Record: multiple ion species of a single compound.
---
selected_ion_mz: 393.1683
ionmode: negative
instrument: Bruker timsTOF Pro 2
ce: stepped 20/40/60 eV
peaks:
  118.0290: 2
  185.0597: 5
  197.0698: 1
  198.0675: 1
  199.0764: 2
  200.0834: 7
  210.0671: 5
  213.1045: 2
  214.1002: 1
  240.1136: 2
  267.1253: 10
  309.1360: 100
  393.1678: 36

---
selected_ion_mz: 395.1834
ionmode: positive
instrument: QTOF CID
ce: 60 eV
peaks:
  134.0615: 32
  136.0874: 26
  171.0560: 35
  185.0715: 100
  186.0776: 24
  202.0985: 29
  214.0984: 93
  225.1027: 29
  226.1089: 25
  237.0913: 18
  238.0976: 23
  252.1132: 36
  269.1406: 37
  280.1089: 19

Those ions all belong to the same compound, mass 394.1756 from 393.1683 as [M-H]-; 394.1761 from 395.1834 as [M+H]+.
Best-fit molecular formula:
C20H22N6O3
SMILES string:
COc1ccc(-c2nccc(N3CCC(NC(C)=O)(c4nc(C)no4)C3)n2)cc1
Title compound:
N-{1-[2-(4-methoxyphenyl)pyrimidin-4-yl]-3-(3-methyl-1,2,4-oxadiazol-5-yl)pyrrolidin-3-yl}acetamide
